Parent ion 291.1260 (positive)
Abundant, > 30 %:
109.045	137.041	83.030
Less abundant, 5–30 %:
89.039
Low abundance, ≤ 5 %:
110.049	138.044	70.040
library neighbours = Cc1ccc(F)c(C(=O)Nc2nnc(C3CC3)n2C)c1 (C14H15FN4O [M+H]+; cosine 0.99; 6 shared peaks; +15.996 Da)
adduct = [M+H]+
formula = C14H15FN4O2
fragments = 137.041 C8H6FO+, 109.045 C7H6F+
rdbe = 9
smiles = Cc1cccc(C(=O)NC2CCOC2c2ncn[nH]2)c1F
instrument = Bruker timsTOF Pro 2
collision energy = 60 eV
ccs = 164.1
